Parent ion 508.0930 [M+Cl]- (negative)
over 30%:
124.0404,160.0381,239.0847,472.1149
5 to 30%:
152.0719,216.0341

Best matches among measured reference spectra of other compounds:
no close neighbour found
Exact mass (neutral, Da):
473.1232
Formula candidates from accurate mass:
C13H22F2N7O8P (+0.1 ppm), C20H22F3N3O5S (+0.8 ppm), C15H25F6N3O3S2 (-1.2 ppm); 167 CHNOPSFCl formulas within 5 ppm
Determine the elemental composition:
C20H22F3N3O5S
RDBE:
10
Predicted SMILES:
Cn1cc(S(=O)(=O)N2CCCC2C(=O)Nc2cccc(C(F)(F)F)c2)cc1C(=O)OCC
Chemical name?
ETHYL 1-METHYL-4-[(2-{[3-(TRIFLUOROMETHYL)PHENYL]CARBAMOYL}PYRROLIDIN-1-YL)SULFONYL]-1H-PYRROLE-2-CARBOXYLATE
MS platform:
Orbitrap ID-X
Which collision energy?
merged NCE 15/20/60
